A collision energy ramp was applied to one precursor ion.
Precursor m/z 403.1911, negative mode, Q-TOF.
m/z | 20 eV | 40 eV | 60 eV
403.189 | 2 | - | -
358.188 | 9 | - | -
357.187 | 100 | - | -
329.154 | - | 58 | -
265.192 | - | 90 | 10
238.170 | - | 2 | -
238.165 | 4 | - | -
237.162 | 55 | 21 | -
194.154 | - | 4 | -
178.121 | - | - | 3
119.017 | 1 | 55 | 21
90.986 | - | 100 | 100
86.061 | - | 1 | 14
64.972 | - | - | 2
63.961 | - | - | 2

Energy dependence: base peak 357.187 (C17H29N2O4S-) at low CE -> 90.986 (C2H3O2S-) at high CE.
1. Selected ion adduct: [M+HCOO]-
2. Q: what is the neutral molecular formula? C17H30N2O4S
3. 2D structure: CCCC(=O)NCC1CCC(CNC(=O)C2CCCS2(=O)=O)CC1
4. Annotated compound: 1,1-dioxo-N-{[(1r,4r)-4-(butanamidomethyl)cyclohexyl]methyl}-1lambda6-thiolane-2-carboxamide
